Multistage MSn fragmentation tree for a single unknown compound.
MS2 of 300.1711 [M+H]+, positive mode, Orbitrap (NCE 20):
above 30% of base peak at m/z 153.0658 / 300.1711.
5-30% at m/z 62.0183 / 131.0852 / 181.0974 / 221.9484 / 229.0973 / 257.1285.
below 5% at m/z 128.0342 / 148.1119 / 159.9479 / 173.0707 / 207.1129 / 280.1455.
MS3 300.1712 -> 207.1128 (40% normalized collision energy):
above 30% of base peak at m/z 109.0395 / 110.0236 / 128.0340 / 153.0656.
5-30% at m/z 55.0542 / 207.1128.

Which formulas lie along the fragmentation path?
C17H22N3O2+ -(C6H7N)-> C11H15N2O2+
Formula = C17H21N3O2
Smiles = CCC1CN(c2ccccc2)CCN1C(=O)c1coc(C)n1
